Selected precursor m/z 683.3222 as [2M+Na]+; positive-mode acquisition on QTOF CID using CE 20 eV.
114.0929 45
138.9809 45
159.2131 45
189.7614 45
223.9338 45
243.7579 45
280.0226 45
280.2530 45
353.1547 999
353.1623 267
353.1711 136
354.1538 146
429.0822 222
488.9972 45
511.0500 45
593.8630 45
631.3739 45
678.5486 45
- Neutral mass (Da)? 330.1667
- Which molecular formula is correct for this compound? C15H21F3N4O
- Please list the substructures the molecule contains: amide; trifluoromethyl
- Output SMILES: CN(Cc1nncn1C)C(=O)C1C2CCC(CC2)C1C(F)(F)F
